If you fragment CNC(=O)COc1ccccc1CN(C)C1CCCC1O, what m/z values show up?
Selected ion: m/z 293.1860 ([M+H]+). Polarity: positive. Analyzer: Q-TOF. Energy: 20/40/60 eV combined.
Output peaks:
mz=293.1867 ab=100 | mz=275.1760 ab=4 | mz=178.0866 ab=65 | mz=150.0921 ab=4 | mz=147.0445 ab=2 | mz=121.0652 ab=7 | mz=109.0654 ab=3 | mz=107.0497 ab=36 | mz=98.0972 ab=4 | mz=91.0550 ab=9 |
mz=79.0547 ab=3 | mz=77.0392 ab=5 | mz=72.0451 ab=6
